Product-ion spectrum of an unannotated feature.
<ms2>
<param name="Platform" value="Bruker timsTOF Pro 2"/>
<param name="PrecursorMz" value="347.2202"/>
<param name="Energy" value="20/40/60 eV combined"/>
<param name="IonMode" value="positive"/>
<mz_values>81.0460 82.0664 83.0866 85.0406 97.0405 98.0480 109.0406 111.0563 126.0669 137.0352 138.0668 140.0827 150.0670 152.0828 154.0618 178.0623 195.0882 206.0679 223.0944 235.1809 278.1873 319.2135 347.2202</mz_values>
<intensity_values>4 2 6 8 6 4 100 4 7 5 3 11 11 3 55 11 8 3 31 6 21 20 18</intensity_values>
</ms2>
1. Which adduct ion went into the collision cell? [M+H]+
2. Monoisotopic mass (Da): 346.2117
3. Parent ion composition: C17H27N6O2+
4. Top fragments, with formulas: 223.0944 C8H11N6O2+; 109.0406 C5H5N2O+; 85.0406 C3H5N2O+
5. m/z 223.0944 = C8H11N6O2+
6. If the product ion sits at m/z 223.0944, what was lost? C9H16
7. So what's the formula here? C17H26N6O2
8. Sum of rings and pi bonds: 8
9. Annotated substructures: amide
10. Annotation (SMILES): Cc1nnc(Cn2nnc(C(=O)NCC3(CC(C)C)CCC3)c2C)o1
